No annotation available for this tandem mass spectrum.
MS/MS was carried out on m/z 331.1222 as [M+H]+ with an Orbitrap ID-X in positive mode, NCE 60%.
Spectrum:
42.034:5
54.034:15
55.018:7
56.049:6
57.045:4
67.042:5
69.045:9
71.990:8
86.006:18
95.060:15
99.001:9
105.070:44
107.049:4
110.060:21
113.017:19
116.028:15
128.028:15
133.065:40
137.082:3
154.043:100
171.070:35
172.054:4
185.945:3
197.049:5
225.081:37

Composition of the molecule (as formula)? C16H18N4O2S. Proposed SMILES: C(=O)(NC1CN(c2nnc(C)s2)C1)C1CCc2ccccc2O1.
